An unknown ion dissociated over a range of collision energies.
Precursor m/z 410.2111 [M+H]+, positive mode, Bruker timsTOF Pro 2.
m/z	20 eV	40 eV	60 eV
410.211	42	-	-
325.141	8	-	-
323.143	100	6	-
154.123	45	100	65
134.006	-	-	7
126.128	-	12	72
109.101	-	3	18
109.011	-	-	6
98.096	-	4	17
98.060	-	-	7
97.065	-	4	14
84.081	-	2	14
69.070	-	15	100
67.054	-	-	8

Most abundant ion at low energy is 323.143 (C16H23N2O3S+); at high energy it is 69.070 (C5H9+).
What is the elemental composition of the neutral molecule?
C20H31N3O4S
Elucidated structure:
CC1CCCC(C)N(C(=O)NCc2ccccc2S(=O)(=O)N2CCOCC2)C1
